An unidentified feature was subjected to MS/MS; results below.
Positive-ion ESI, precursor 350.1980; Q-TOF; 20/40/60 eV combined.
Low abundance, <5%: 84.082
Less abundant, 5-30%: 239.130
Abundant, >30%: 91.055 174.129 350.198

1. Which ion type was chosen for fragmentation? [M+H]+
2. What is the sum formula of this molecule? C20H23N5O
3. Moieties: amide; tertiary amine; benzene ring; pyridine; piperidine
4. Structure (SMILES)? Cc1nc2ccc(NC(=O)C3CCCCN3Cc3ccccc3)cn2n1
